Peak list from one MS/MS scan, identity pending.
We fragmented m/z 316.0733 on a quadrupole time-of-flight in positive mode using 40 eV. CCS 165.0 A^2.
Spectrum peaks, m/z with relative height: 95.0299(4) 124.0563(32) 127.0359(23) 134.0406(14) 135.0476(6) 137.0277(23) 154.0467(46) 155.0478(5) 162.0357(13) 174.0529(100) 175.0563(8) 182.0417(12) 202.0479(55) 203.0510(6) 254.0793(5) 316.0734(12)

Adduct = [M+H]+
Precursor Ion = C13H13F3N3OS+
Formula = C13H12F3N3OS
Rdbe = 8
Smiles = CCc1nnsc1C(=O)N(CC(F)F)c1ccc(F)cc1
